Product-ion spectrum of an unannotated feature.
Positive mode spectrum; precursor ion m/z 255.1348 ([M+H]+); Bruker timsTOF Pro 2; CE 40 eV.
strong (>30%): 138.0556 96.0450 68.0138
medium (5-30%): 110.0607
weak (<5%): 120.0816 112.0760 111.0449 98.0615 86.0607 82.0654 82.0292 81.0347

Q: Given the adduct [M+H]+, what is the neutral mass? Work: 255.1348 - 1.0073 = 254.1275 Da.
How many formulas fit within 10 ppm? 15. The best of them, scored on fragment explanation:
C13H14N6 -1.9 ppm, 55%
C12H18N2O4 +3.4 ppm, 100%
C10H15FN6O -6.4 ppm, 75%
C12H19ClN4 -9.1 ppm, 56%
Anyone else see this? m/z 138.0556 fits C7H8NO2+ from C12H18N2O4 but nothing from C10H15FN6O.
Fragment-based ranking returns C12H18N2O4; error = +3.4 ppm, RDBE = 5.
Here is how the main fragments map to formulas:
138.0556 C7H8NO2+, loss of C5H11NO2
110.0607 C6H8NO+, loss of C6H11NO3
98.0615 C5H8NO+, loss of C7H11NO3
96.0450 C5H6NO+, loss of C7H13NO3
68.0138 C3H2NO+, loss of C9H17NO3
Explained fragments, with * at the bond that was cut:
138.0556 *C(=O)c1c(CC)noc1C
110.0607 *c1c(CC)noc1C
The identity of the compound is CCCN(CC(=O)O)C(=O)c1c(CC)noc1C, formula C12H18N2O4.
